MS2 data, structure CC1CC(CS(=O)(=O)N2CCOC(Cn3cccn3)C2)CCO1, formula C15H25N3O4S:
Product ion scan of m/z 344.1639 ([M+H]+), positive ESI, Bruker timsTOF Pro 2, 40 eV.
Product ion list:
{"data": [[67.0542, 29, "C5H7+"], [69.0699, 13, "C5H9+"], [83.0855, 12, "C6H11+"], [93.0701, 16, "C7H9+"], [95.0858, 100, "C7H11+"], [100.0760, 16, "C5H10NO+"], [168.1136, 61, "C8H14N3O+"], [344.1634, 31, "C15H26N3O4S+"]]}
Collision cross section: 179.5
